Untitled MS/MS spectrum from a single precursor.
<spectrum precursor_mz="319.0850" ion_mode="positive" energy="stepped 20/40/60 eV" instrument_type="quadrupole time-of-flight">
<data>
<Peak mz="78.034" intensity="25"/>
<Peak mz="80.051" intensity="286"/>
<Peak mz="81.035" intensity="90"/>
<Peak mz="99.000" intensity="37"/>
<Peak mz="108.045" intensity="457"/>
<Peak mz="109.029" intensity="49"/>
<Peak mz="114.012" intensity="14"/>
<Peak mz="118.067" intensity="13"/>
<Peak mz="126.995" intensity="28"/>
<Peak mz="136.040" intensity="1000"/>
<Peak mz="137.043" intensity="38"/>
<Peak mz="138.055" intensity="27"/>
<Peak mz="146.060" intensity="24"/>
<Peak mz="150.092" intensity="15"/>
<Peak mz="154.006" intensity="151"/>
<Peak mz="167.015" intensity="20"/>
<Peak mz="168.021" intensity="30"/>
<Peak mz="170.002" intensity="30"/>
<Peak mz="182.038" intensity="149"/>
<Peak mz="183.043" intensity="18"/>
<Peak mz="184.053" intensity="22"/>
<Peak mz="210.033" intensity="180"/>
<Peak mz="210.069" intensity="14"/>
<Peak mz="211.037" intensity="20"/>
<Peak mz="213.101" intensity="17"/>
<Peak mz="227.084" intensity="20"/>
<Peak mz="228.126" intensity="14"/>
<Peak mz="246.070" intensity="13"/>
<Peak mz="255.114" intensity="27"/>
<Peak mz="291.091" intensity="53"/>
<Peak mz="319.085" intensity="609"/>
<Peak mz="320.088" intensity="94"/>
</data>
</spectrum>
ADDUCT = [M+H]+
FORMULA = C16H15ClN2O3
SMILES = CC1CN(C(=O)c2ocnc2C2CC2)c2cccc(Cl)c2O1
